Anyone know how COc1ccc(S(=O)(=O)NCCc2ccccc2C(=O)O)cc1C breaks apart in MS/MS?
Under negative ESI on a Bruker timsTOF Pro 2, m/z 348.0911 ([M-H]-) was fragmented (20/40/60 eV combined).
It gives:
200.0388 100
121.0539 41
185.0163 37
348.0913 34
304.1015 27
147.0454 25
103.0554 8
198.0234 3
Ion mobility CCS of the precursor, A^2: 175.7
